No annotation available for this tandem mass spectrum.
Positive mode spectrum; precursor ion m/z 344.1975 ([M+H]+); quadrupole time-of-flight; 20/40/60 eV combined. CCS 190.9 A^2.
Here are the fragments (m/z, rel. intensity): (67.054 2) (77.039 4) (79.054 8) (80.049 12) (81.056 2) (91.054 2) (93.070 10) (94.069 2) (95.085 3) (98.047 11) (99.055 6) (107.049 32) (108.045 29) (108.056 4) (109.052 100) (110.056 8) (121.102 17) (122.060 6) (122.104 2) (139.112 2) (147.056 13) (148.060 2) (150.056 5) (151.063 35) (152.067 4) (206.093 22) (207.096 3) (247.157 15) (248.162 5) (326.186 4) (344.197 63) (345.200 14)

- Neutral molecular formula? C19H25N3O3
- Anyone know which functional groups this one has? amide; benzene ring
- Which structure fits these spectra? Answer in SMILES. Cc1nnc(COc2ccc(NC(=O)CCC3CCCCC3)cc2)o1
